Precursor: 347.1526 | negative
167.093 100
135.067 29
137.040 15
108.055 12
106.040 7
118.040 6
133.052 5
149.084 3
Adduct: [M-H]-
Neutral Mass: 348.1598
Formula: C17H21FN4O3
Precursor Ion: C17H20FN4O3-
Fragments: 167.093 C7H11N4O-; 137.040 C8H6FO-; 135.067 C6H7N4-; 108.055 C5H6N3-; 106.040 C5H4N3-
Smiles: COc1ccc(CCC(=O)N2CC(OC)CC2c2ncn[nH]2)cc1F
Instrument: Bruker timsTOF Pro 2
Collision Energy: 40 eV
Ccs: 201.9
